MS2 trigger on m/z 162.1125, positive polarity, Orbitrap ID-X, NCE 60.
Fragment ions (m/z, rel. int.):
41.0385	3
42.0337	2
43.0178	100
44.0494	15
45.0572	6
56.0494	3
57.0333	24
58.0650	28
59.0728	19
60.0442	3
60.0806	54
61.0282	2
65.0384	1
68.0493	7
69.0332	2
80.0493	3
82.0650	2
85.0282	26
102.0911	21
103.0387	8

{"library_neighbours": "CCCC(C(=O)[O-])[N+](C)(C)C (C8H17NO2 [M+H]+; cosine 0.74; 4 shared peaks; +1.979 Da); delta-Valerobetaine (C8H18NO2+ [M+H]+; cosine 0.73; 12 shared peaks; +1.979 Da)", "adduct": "[M]+", "formula": "C7H16NO3+", "np_class": "Fatty acids; Fatty esters", "smiles": "C[N+](C)(C)CC(O)CC(=O)O", "name": "L-carnitine", "reported_from": "Homo sapiens, Caenorhabditis elegans"}
